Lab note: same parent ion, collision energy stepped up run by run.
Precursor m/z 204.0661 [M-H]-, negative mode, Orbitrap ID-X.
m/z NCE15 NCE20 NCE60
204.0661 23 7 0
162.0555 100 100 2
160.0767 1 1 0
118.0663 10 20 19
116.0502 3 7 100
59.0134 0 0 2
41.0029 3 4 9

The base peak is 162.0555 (C9H8NO2-) when the collision energy is low and 116.0502 (C8H6N-) when it is high.
Formula	C11H11NO3
Smiles	CC(=O)N1c2ccccc2CC1C(=O)O
